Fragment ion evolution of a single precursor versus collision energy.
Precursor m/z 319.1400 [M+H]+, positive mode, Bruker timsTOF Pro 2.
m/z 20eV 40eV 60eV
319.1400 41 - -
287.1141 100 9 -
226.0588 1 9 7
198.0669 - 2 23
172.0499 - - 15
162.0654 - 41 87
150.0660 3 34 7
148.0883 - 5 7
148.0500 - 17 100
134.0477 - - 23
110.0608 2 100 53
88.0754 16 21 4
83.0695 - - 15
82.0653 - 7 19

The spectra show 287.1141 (C14H15N4O3+) as the strongest signal at low energy, with 148.0500 (C7H6N3O+) taking its place at high energy.
1. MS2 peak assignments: 287.1141 C14H15N4O3+; 198.0669 C11H8N3O+; 172.0499 C9H6N3O+; 162.0654 C8H8N3O+; 150.0660 C7H8N3O+; 148.0500 C7H6N3O+; 134.0477 C7H6N2O+; 110.0608 C6H8NO+
2. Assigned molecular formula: C15H18N4O4
3. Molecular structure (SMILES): COCCN1CC(C(=O)Nc2ccc3[nH]c(=O)[nH]c3c2)CC1=O
4. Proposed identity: 1-(2-methoxyethyl)-5-oxo-N-(2-oxo-2,3-dihydro-1H-1,3-benzodiazol-5-yl)pyrrolidine-3-carboxamide
